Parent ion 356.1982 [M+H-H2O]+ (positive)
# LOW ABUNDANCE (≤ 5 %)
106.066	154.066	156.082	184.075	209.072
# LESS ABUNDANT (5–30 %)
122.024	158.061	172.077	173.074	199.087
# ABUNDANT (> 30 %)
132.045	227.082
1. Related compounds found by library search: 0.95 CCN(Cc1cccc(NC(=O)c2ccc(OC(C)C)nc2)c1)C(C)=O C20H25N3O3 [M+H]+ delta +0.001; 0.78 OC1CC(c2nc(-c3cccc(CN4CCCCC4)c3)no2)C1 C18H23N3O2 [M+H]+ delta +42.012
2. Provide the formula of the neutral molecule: C20H27N3O4
3. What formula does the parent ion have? C20H26N3O3+
4. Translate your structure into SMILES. O=C(CN1CCCCCC1=O)Nc1cccc(OCC(=O)N2CCCC2)c1
5. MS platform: Bruker timsTOF Pro 2
6. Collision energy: 40 eV
7. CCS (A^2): 183.5
